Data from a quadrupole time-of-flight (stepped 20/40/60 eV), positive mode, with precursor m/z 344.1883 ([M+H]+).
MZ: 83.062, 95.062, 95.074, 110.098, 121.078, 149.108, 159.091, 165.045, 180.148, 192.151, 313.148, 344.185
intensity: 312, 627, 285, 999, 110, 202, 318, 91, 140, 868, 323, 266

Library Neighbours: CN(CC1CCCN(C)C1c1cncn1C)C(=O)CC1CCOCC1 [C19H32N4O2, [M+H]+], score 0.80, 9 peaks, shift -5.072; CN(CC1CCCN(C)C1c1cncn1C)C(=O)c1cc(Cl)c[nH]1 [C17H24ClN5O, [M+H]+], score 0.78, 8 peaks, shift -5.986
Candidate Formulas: C12H30ClN5O2S (+0.4 ppm), C18H22FN5O (+0.5 ppm), C11H30N5O3PS (+1.0 ppm), C11H27FN5O4P (+7.4 ppm), C15H26FN5OS (-9.3 ppm); 36 CHNOPSFCl formulas within 10 ppm
Formula: C18H22FN5O
Fragments: 313.148 C17H18FN4O+, 159.091 C10H11N2+, 110.098 C7H12N+
Neutral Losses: CH5N (methylamine) to 313.148
Groups: tertiary amine, benzene ring, piperidine, imidazole, aryl fluoride
Smiles: CN1CCCC(CNc2nc3cc(F)ccc3o2)C1c1cncn1C
